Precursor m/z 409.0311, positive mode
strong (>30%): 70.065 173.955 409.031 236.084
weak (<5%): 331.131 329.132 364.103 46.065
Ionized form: [M+H]+. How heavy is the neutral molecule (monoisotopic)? 408.0240. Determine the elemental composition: C18H18BrClN2O2. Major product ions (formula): 236.084 C13H15ClNO+, 173.955 C5H5BrNO+, 70.065 C4H8N+. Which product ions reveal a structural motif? 70.065 = pyrrolinium (proline/pyrrolidine immonium). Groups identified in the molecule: amide, benzene ring, pyridine, pyrrolidine, aryl chloride, aryl bromide. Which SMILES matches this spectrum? O=C(CCc1cccc(Cl)c1)N1CCC(Oc2ccncc2Br)C1. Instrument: Orbitrap ID-X. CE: 15% (normalized).
